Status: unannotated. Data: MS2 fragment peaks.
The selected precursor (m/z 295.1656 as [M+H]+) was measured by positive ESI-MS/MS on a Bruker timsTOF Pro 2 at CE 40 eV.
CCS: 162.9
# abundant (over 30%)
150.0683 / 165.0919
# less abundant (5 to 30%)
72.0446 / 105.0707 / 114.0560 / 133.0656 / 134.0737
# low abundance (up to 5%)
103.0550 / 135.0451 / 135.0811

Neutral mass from [M+H]+: 295.1656 - 1.0073 = 294.1583 Da.
We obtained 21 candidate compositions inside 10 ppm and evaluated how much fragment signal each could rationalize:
C15H22N2O4 +1.2 ppm, 100%
C8H19FN8O3 +6.5 ppm, 92%
C15H23ClN4 -9.5 ppm, 79%
Looks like C15H22N2O4 is the answer: fragments fit, +1.2 ppm, RDBE 6.
Main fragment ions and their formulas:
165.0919 C10H13O2+, loss of C5H10N2O2
150.0683 C9H10O2+, loss of C6H13N2O2
114.0560 C5H8NO2+, loss of C10H15NO2
105.0707 C8H9+, loss of C7H14N2O4
72.0446 C3H6NO+, loss of C12H17NO3
Substructure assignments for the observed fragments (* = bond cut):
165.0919 *CCc1ccc(OC)c(OC)c1
150.0683 *Cc1ccc(OC)c(OC)c1
114.0560 *C(=O)CCNC(C)=O
72.0446 *CNC(C)=O
Confirmed: COc1ccc(CCNC(=O)CCNC(C)=O)cc1OC (C15H22N2O4).
